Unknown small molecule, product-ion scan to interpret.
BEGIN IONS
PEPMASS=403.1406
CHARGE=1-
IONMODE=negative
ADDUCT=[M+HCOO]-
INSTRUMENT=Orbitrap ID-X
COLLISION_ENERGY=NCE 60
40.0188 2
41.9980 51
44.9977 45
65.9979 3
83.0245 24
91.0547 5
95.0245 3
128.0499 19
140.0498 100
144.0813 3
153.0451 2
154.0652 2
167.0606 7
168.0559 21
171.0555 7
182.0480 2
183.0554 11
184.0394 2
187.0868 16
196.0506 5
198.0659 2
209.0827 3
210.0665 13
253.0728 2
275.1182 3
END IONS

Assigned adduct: [M+HCOO]-. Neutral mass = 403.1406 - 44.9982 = 358.1424 Da.
formula_candidates=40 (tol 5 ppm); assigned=C21H18N4O2; error=-1.6 ppm; rdbe=15
Assigned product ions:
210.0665 C12H8N3O-, loss of C10H11NO3
196.0506 C11H6N3O-, loss of C11H13NO3
168.0559 C10H6N3-, loss of C12H13NO4
128.0499 C9H6N-, loss of C13H13N3O4
91.0547 C7H7-, loss of C15H12N4O4
83.0245 C3H3N2O-, loss of C19H16N2O3
41.9980 CNO-, loss of C21H19N3O3; cyanate
These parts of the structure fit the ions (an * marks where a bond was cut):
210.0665 *Cc1nnc(-c2ccc3ncccc3c2)o1
196.0506 *c1nnc(-c2ccc3ncccc3c2)o1
128.0499 *c1ccc2ncccc2c1
91.0547 *Cc1ccccc1
The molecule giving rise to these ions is O=C(Cc1nnc(-c2ccc3ncccc3c2)o1)NCCc1ccccc1 (C21H18N4O2).
